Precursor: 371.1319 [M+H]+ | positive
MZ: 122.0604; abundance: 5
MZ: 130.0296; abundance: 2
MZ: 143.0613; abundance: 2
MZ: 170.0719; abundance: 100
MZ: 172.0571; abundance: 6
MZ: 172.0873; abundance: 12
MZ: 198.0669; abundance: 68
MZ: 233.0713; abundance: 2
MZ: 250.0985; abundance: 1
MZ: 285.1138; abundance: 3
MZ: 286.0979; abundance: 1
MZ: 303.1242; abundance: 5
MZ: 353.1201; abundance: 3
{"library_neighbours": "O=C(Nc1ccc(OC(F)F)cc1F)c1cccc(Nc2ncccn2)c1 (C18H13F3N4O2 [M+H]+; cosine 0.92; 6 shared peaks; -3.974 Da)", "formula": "C19H16F2N4O2", "smiles": "Cc1cc(NC(=O)c2cccc(Nc3ncccn3)c2)ccc1OC(F)F", "instrument": "Bruker timsTOF Pro 2", "collision_energy": "40 eV", "ccs": "190.3"}
